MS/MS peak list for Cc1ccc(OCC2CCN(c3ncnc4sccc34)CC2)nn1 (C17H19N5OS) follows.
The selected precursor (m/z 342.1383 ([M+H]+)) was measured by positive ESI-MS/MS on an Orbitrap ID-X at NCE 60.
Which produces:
164.0278 : 100 <C7H6N3S+> / 232.0906 : 96 <C12H14N3S+> / 178.0435 : 26 <C8H8N3S+> / 81.0699 : 17 <C6H9+> / 152.0277 : 16 <C6H6N3S+> / 204.0593 : 16 <C10H10N3S+> / 69.0698 : 13 <C5H9+> / 135.0013 : 11 <C6H3N2S+> / 79.0542 : 11 <C6H7+> / 190.0435 : 6 <C9H8N3S+> / 111.0553 : 5 <C5H7N2O+> / 187.0326 : 4 <C10H7N2S+> / 215.0641 : 3 <C12H11N2S+> / 176.0279 : 3 <C8H6N3S+> / 202.0435 : 2 <C10H8N3S+> / 82.0651 : 2 <C5H8N+> / 217.0672 : 2 / 41.0387 : 2 <C3H5+> / 68.0494 : 2 <C4H6N+>
